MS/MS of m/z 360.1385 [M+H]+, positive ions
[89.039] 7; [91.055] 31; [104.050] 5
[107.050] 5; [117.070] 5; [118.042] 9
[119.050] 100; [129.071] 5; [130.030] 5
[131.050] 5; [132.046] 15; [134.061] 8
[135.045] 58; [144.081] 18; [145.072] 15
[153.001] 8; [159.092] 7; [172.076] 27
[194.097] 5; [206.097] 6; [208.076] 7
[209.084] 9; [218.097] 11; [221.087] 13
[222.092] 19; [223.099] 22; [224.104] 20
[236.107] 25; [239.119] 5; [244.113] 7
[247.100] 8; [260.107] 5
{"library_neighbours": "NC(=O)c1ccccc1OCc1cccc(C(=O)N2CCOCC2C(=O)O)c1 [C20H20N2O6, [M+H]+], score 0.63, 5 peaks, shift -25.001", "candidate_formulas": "C18H21N3O3S (+2.4 ppm), C11H22FN3O9 (-7.8 ppm), C18H18FN3O4 (+8.6 ppm); 79 CHNOPSFCl formulas within 10 ppm", "formula": "C18H21N3O3S", "fragments": "223.099 C15H13NO+, 222.092 C15H12NO+, 209.084 C14H11NO+, 153.001 C7H5O2S+, 134.061 C8H8NO+, 132.046 C8H6NO+, 119.050 C8H7O+, 91.055 C7H7+", "smiles": "Cc1ccc(NC(=O)c2cccc(CN)c2)cc1S(=O)(=O)NC1CC1", "name": "3-(aminomethyl)-N-[3-(cyclopropylsulfamoyl)-4-methylphenyl]benzamide", "instrument": "Bruker timsTOF Pro 2", "collision_energy": "40 eV", "ccs": "181.7"}
